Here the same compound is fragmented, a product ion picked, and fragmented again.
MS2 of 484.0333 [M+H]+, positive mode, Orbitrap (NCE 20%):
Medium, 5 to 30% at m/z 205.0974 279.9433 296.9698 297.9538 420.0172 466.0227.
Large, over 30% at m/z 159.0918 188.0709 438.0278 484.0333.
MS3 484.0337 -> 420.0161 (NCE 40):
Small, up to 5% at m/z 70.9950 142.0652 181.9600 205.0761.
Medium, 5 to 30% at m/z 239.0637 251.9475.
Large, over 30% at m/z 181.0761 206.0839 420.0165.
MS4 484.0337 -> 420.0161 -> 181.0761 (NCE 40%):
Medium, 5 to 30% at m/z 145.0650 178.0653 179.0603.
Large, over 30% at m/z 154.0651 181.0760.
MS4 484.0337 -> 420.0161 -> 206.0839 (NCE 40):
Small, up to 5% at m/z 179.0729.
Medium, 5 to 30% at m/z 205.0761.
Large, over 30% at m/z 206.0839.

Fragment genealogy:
C22H19BrN3O3S+ -(CH4O3)-> C21H15BrN3S+ -(C9H6BrNS)-> C12H9N2+
Question: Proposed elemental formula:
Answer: C22H18BrN3O3S
Question: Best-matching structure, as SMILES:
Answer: O=C(Cc1csc(-c2cccc(Br)c2)n1)NC(Cc1c[nH]c2ccccc12)C(=O)O
Question: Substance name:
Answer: (2S)-2-{2-[2-(3-bromophenyl)-1,3-thiazol-4-yl]acetamido}-3-(1H-indol-3-yl)propanoic acid
